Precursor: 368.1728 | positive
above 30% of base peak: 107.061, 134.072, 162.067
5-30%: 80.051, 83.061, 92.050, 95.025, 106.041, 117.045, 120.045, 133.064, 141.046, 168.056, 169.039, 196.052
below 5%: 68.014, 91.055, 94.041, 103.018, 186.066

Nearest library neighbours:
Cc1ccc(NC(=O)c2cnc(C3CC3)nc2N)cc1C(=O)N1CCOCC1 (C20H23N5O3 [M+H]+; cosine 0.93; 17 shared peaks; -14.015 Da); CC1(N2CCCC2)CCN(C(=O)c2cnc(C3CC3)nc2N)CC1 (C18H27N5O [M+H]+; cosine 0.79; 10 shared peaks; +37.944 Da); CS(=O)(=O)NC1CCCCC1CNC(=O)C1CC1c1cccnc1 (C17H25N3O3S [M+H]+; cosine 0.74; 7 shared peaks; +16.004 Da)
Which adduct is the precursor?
[M+H]+
Calculate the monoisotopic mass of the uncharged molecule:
367.1644
Formula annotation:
C19H21N5O3
Functional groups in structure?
amide, benzene ring, morpholine, pyrimidine
Give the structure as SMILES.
Nc1nc(C2CC2)ncc1C(=O)Nc1cccc(C(=O)N2CCOCC2)c1
What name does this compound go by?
4-amino-2-cyclopropyl-N-[3-(morpholine-4-carbonyl)phenyl]pyrimidine-5-carboxamide
Instrument:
Bruker timsTOF Pro 2
Which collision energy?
60 eV
CCS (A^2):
187.5
